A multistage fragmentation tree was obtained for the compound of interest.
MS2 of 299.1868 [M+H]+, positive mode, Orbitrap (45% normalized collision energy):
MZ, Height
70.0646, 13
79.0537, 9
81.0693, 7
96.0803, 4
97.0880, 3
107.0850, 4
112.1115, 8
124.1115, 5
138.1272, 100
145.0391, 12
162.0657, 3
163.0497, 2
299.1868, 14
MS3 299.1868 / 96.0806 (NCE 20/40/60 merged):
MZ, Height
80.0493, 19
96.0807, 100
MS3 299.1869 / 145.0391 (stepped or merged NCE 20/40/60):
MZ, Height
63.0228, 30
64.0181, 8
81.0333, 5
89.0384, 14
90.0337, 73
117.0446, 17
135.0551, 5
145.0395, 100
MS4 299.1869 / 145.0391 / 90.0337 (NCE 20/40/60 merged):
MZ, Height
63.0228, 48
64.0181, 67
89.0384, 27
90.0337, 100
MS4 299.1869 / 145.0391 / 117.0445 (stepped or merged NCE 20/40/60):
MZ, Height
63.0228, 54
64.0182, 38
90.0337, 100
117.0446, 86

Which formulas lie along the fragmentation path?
C17H23N4O+, minus C11H13N3O gives C6H10N+
C17H23N4O+, minus C9H18N2 gives C8H5N2O+, minus C2HNO gives C6H4N+
C17H23N4O+, minus C9H18N2 gives C8H5N2O+, minus CO gives C7H5N2+
FORMULA: C17H22N4O
SMILES: CN1C2CCCC1CC(NC(=O)c1n[nH]c3ccccc13)C2
